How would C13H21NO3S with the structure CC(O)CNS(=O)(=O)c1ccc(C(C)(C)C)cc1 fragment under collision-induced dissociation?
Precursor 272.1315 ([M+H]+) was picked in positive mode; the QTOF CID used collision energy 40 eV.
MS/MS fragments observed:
77.038 6
79.054 7
91.054 71
93.069 10
103.054 6
105.070 100
107.085 7
115.055 8
117.069 5
118.078 15
131.086 20
133.101 69
161.108 8
Ion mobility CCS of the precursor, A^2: 165.7
